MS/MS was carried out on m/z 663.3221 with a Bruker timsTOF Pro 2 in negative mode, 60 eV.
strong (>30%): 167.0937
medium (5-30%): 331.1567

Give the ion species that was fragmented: [2M-H]-. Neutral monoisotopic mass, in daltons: 332.1649. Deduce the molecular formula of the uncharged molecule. C17H21FN4O2. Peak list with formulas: 167.0937 C7H11N4O-. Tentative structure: CC(CC(=O)N1CCCC(c2nc(=O)[nH][nH]2)C1)c1ccc(F)cc1.
